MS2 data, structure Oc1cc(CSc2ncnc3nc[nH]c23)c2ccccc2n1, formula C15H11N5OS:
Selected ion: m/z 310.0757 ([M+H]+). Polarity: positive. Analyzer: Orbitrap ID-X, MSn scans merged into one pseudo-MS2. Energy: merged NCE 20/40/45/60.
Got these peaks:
strong (>30%): 310.0752 276.0879 231.0665 130.0649
medium (5-30%): 258.0773 159.0677 158.0598 140.0492 134.0584 103.0540 95.0489 77.0384
